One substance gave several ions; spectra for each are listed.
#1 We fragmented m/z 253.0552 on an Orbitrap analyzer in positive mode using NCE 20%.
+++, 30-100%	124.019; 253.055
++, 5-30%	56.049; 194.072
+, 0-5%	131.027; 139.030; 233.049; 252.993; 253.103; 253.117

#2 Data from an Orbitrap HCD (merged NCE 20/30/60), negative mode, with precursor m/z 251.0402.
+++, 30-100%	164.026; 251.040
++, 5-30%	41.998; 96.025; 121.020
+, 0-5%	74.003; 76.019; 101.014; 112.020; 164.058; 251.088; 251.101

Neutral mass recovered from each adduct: 252.0479 from 253.0552 as [M+H]+; 252.0475 from 251.0402 as [M-H]-.
Q: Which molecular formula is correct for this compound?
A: C10H9FN4OS
Q: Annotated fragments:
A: from the [M-H]- precursor, 121.020 C6H2FN2-; 101.014 C6HN2-; 96.025 C5H3FN-; 76.019 C5H2N-; 41.998 CNO-
Q: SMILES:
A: CCc1nnc(NC(=O)c2ccc(F)nc2)s1
